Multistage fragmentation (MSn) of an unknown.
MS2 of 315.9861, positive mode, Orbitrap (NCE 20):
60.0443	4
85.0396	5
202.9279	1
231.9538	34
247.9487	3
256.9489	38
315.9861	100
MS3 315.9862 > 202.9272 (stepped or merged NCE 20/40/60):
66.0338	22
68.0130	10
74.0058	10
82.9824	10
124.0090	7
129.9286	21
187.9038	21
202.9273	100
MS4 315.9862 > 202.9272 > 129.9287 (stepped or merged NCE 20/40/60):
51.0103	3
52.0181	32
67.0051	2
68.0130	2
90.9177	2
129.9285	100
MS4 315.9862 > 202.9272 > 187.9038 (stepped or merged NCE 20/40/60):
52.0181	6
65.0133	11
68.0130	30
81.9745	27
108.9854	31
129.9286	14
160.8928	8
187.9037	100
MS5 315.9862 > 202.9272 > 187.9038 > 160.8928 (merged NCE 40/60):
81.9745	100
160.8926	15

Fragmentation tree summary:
C9H11BrN5OS+ -(C4H7N3O)-> C5H4BrN2S+ -(CH3)-> C4HBrN2S+ -(CHN)-> C3BrNS+
Question: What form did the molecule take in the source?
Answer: [M+H]+
Question: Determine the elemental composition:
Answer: C9H10BrN5OS
Question: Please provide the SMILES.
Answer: CSc1ncc(Br)c(NCc2nnc(C)o2)n1
